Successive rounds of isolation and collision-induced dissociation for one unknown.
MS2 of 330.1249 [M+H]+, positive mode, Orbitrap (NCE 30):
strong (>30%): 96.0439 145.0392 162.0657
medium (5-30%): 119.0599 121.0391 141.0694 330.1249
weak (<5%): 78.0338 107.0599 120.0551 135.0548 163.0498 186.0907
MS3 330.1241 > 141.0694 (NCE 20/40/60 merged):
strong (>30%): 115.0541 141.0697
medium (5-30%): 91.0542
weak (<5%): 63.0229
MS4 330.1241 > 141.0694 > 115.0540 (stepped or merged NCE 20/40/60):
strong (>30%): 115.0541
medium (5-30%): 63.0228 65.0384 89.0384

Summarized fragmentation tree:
C20H16N3O2+ -(C9H7N3O2)-> C11H9+ -(C2H2)-> C9H7+
FORMULA: C20H15N3O2
NAME: 2-(NAPHTHALEN-1-YL)-N-[3-(PYRIDIN-2-YL)-1,2-OXAZOL-5-YL]ACETAMIDE
SMILES: O=C(Cc1cccc2ccccc12)Nc1cc(-c2ccccn2)no1
